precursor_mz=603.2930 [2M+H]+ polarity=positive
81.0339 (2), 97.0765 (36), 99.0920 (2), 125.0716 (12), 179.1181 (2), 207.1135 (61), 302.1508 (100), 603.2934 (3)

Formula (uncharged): C16H19N3O3
Top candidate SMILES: CC1CN(C(=O)c2ccc(Cn3ccccc3=O)o2)CCN1
Which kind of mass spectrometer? Bruker timsTOF Pro 2
Energy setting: 20/40/60 eV combined
Collision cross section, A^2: 244.4
